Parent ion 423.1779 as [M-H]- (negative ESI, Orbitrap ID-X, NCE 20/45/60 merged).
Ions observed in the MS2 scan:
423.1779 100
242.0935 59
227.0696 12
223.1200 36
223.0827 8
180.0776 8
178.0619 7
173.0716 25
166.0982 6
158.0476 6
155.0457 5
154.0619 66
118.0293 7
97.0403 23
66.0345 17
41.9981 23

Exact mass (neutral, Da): 424.1859. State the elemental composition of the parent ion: C21H23N6O4-. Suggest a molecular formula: C21H24N6O4. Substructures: amide; methoxy; benzene ring; piperazine; pyrazole; pyrimidine. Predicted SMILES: COc1ccccc1-c1cc(C(=O)N2CCN(c3cc(=O)n(C)c(=O)n3C)CC2)[nH]n1.
